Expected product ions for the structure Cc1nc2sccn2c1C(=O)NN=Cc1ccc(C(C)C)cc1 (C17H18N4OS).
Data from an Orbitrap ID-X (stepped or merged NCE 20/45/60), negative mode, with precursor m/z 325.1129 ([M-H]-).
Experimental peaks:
peaks = {
    41.9980: 292,
    57.9750: 166,
    135.0013: 36,
    137.0168: 284,
    159.0805: 62,
    162.0120: 86,
    325.1118: 999
}
